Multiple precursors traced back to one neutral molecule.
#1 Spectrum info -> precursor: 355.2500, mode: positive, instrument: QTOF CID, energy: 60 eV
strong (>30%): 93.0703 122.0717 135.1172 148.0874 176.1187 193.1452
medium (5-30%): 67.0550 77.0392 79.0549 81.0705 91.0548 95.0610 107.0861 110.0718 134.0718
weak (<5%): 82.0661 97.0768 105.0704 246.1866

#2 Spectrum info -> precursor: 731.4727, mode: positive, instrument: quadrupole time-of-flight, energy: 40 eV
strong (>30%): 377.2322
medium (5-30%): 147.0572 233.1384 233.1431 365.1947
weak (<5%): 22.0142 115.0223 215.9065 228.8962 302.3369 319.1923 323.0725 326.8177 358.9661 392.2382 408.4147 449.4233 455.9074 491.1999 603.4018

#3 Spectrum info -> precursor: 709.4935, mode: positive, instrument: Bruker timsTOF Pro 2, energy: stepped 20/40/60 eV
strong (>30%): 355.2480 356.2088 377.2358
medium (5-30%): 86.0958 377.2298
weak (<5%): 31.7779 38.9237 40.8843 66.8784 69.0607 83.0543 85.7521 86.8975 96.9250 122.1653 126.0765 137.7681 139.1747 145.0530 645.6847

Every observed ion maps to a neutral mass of 354.2427 from 355.2500 as [M+H]+; 354.2417 from 731.4727 as [2M+Na]+; 354.2431 from 709.4935 as [2M+H]+.
- Give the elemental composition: C21H30N4O
- Key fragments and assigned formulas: from the [M+H]+ precursor, 193.1452 C10H17N4+; 176.1187 C10H14N3+; 148.0874 C8H10N3+; 135.1172 C10H15+; 93.0703 C7H9+
- Can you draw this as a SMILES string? c1cc(N2CCCC(NC(=O)C3C4CC5CC(C4)CC3C5)C2)nnc1C
